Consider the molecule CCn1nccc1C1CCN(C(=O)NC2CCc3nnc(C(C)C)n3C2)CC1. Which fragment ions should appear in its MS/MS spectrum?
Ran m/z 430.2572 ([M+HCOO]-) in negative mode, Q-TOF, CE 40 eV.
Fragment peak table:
{148.088, 12} "C8H10N3-"
{150.104, 10} "C8H12N3-"
{162.104, 48} "C9H12N3-"
{205.110, 100} "C10H13N4O-"
{384.251, 81} "C20H30N7O-"
{385.244, 3}
